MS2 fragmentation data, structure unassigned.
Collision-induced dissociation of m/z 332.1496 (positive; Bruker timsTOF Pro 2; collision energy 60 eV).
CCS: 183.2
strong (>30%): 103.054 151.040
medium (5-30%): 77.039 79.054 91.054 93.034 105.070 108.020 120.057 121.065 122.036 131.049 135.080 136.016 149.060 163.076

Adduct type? [M+H-NH3]+
Give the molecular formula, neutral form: C18H24N2O5
Please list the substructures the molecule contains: amide; methoxy; benzene ring; pyrrolidine
Translate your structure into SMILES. COCC1(C(N)=O)CCCN1C(=O)c1ccc(OC2CC2)cc1OC
